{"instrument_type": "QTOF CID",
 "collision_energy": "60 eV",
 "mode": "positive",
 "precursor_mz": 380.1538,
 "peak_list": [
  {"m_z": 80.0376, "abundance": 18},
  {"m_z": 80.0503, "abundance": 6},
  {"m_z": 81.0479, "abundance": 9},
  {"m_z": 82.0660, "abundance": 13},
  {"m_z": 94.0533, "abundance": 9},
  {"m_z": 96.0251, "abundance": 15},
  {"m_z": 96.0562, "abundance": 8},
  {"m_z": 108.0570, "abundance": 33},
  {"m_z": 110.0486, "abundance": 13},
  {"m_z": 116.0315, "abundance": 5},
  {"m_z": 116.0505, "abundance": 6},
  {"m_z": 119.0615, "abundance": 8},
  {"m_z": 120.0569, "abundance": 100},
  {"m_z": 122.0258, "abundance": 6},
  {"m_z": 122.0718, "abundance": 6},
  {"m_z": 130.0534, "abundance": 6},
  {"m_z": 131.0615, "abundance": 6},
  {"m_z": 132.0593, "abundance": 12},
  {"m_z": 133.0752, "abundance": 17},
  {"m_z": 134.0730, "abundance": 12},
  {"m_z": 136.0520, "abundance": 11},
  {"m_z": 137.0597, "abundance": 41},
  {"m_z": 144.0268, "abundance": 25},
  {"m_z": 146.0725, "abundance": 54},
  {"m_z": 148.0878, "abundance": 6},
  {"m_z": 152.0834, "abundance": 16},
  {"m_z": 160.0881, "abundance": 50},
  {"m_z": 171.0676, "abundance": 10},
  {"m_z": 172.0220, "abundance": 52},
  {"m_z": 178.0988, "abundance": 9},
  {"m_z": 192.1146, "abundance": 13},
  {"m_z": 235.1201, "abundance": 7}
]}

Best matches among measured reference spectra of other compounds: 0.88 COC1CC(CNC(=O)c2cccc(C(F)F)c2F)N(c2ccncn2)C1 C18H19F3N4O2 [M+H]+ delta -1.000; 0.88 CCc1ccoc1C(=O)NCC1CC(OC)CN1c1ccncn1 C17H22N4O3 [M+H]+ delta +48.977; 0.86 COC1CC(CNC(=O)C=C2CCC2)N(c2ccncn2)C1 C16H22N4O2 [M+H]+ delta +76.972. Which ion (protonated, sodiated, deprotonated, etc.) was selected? [M+H]+. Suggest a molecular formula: C17H19F2N5O3. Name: 2-(difluoromethoxy)-N-{[(2S,4S)-4-methoxy-1-(pyrimidin-4-yl)pyrrolidin-2-yl]methyl}pyridine-4-carboxamide. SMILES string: COC1CC(CNC(=O)c2ccnc(OC(F)F)c2)N(c2ccncn2)C1.
